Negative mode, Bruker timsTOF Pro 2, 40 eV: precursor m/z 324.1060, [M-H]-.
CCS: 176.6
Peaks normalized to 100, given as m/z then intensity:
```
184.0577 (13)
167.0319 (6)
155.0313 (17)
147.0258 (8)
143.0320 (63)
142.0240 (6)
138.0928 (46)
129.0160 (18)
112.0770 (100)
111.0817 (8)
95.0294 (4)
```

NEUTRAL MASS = 325.1126
FORMULA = C16H17F2NO4
RDBE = 8
SMILES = C1CCCC1(C(=O)O)C(=O)NC1COc2c(F)cc(F)cc2C1
